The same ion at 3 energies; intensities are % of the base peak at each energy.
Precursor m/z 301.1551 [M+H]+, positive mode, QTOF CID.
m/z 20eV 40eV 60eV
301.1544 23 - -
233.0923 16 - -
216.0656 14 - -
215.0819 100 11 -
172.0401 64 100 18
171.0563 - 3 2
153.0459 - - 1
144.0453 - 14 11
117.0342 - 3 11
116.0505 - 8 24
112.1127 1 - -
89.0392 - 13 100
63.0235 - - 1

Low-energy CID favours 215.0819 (C12H11N2O2+), whereas high-energy CID favours 89.0392 (C7H5+).
Question: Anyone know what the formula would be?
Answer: C17H20N2O3
Question: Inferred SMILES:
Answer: CCC1(C)COCCN1C(=O)c1ccc(-c2cnco2)cc1
